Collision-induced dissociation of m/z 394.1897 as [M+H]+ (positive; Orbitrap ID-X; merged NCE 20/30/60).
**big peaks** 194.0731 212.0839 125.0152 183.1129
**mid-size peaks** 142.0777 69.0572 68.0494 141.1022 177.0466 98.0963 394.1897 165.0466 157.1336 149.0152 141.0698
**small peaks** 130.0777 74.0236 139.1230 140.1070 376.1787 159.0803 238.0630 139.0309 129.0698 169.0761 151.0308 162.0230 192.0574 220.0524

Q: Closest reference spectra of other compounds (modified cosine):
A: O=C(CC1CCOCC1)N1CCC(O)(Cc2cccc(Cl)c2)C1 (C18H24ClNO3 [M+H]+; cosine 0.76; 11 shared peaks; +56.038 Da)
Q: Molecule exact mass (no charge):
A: 393.1819
Q: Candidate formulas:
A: C20H28ClN3O3 (+1.3 ppm), C12H26F3N5O6 (-2.8 ppm), C17H32Cl2F3NO (+2.8 ppm), C10H28FN7O6S (+4.7 ppm); 40 CHNOPSFCl formulas within 5 ppm
Q: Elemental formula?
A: C20H28ClN3O3
Q: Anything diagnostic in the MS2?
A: 125.0152 = chlorobenzyl
Q: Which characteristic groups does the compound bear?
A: amide, alcohol, urea, benzene ring, piperidine, pyrrolidine, aryl chloride
Q: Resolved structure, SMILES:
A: CC(=O)N1CCC(CNC(=O)N2CCC(O)(Cc3cccc(Cl)c3)C2)CC1
